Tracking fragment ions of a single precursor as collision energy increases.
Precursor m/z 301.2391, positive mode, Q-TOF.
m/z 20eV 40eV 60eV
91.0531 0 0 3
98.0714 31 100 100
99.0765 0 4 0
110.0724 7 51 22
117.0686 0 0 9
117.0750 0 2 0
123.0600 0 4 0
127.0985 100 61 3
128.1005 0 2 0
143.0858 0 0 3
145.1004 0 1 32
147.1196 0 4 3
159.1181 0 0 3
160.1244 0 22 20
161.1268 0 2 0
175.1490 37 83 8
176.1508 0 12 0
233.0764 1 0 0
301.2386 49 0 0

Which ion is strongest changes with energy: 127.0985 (C5H11N4+) at the low end, 98.0714 (C4H8N3+) at the high end.
{"adduct": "[M+H]+", "fragments": "175.1490 C13H19+; 160.1244 C12H16+; 127.0985 C5H11N4+; 110.0724 C5H8N3+; 98.0714 C4H8N3+", "formula": "C18H28N4", "smiles": "Cc1nnc(CNC(C)(C)c2ccc(C(C)(C)C)cc2)n1C", "name": "[2-(4-tert-butylphenyl)propan-2-yl][(4,5-dimethyl-4H-1,2,4-triazol-3-yl)methyl]amine"}
